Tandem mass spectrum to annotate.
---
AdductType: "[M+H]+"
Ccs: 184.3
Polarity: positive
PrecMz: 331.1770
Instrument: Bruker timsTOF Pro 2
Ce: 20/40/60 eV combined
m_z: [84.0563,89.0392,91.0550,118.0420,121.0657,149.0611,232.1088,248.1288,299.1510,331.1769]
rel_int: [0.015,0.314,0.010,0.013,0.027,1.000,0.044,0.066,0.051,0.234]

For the [M+H]+ case the neutral comes to 331.1770 - 1.0073 = 330.1697 Da.
The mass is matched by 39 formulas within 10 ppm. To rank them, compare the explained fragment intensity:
C10H22N10OS -0.5 ppm, 100%
C17H22N4O3 +1.6 ppm, 100%
C14H23FN4O4 -1.8 ppm, 100%
C12H23ClN8O +4.2 ppm, 100%
Tie-break: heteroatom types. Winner C17H22N4O3 (+1.6 ppm, RDBE 9); runner-up C10H22N10OS needs more element kinds.
Fragment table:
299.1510 C16H19N4O2+, loss of methanol (CH4O)
248.1288 C14H18NO3+, loss of C3H5N3
149.0611 C9H9O2+, loss of C8H14N4O
89.0392 C7H5+, loss of C10H18N4O3
Here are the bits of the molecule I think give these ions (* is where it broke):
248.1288 *C1CC(OC)CN1C(=O)c1ccc(COC)cc1
149.0611 *C(=O)c1ccc(COC)cc1
89.0392 *Cc1ccc(*)cc1
The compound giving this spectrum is 3-[(2S,4R)-4-methoxy-1-[4-(methoxymethyl)benzoyl]pyrrolidin-2-yl]-4-methyl-4H-1,2,4-triazole, C17H22N4O3, SMILES COCc1ccc(C(=O)N2CC(OC)CC2c2nncn2C)cc1.
